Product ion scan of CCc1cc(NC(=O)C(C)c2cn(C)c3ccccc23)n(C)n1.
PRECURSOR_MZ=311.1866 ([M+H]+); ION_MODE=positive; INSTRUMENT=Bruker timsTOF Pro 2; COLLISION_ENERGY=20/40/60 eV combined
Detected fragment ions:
124.051	17	C5H6N3O+
126.103	16	C6H12N3+
143.074	29	C10H9N+
152.083	100	C7H10N3O+
158.097	70	C11H12N+
160.113	11	C11H14N+
311.187	59	C18H23N4O+
CCS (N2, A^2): 177.8
